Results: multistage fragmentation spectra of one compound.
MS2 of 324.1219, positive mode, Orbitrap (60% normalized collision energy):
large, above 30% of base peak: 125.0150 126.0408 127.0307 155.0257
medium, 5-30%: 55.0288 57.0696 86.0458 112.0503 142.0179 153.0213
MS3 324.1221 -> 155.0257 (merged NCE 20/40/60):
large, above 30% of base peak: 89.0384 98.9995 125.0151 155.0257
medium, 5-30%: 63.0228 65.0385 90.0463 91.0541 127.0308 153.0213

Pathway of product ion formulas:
C14H19ClN5O2+ -(C6H11N5O)-> C8H8ClO+
Q: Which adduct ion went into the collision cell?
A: [M+H]+
Q: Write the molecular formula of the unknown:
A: C14H18ClN5O2
Q: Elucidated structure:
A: CCCCn1nnc(NC(=O)COc2ccc(Cl)cc2C)n1
